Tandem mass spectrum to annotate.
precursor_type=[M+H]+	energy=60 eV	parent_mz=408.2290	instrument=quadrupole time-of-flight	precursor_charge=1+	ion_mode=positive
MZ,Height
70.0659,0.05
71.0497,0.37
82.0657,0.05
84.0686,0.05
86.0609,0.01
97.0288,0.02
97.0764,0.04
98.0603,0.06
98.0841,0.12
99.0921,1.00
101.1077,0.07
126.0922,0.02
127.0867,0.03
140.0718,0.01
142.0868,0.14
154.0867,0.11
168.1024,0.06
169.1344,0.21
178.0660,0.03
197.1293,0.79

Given [M+H]+, one obtains M = 408.2290 - 1.0073 = 407.2217 Da.
Formula: C24H29N3O3, +2.0 ppm, RDBE 12 (one of 63 candidates at 10 ppm).
Going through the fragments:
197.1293 C10H17N2O2+, loss of C14H13NO
169.1344 C9H17N2O+, loss of C15H13NO2
142.0868 C7H12NO2+, loss of C17H18N2O
99.0921 C5H11N2+, loss of C19H19NO3
71.0497 C4H7O+, loss of C20H23N3O2
Observed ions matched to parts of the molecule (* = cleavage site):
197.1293 *CN1CCN(C(=O)C2CCCO2)CC1
99.0921 *CN1CCN(*)CC1
71.0497 *C1CCCO1
Conclusion: N-{[1,1'-biphenyl]-2-yl}-3-[4-(oxolane-2-carbonyl)piperazin-1-yl]propanamide, C24H29N3O3, O=C(CCN1CCN(C(=O)C2CCCO2)CC1)Nc1ccccc1-c1ccccc1.
